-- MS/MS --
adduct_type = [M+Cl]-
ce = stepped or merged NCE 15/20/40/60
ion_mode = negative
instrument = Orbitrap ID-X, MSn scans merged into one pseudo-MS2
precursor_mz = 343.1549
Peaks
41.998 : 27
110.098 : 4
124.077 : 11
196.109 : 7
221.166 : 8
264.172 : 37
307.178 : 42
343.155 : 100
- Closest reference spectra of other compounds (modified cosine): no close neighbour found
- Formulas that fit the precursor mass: C12H25FN4O4 (-1.6 ppm), C15H24N4O3 (+2.1 ppm), C13H29N2O4P (-3.2 ppm), C14H29ClN2O3 (-3.8 ppm), C10H25ClN8O (+4.9 ppm); 7 CHNOPSFCl formulas within 5 ppm
- Write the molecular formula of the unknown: C15H24N4O3
- Major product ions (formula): 307.178 C15H23N4O3-; 196.109 C9H14N3O2-; 124.077 C7H10NO-; 41.998 CNO-
- Structure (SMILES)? CC(C)(C)n1cc(CNC(=O)NCC2CCC2)c(=O)[nH]c1=O
